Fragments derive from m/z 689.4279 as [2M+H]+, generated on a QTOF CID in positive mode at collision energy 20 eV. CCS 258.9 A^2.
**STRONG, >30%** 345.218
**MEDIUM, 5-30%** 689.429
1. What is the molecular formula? C20H28N2O3
